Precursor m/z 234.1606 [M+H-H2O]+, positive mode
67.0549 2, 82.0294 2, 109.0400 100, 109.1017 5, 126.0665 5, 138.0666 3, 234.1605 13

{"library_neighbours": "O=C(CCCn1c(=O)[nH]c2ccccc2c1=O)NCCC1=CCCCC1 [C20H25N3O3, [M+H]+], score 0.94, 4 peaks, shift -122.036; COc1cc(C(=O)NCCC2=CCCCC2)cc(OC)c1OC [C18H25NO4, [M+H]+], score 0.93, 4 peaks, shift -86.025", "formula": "C13H21N3O2", "groups": "amide, alcohol, pyrazole", "smiles": "Cn1cc(C(=O)NCC2(O)CCCCCC2)cn1", "instrument": "Bruker timsTOF Pro 2", "collision_energy": "stepped 20/40/60 eV", "ccs": "156.4"}
